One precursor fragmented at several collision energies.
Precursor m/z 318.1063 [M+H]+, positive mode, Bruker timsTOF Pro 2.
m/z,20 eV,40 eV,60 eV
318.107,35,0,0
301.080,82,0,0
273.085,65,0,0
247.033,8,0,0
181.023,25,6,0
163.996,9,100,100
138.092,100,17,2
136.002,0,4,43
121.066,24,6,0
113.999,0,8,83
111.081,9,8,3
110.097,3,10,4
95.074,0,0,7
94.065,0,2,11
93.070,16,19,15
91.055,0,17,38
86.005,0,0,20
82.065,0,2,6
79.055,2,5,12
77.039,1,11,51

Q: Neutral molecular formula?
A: C13H14F3N3O3
Q: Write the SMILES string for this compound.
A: O=C1CCC(NC(=O)c2ncoc2C(F)(F)F)C(C2CC2)N1
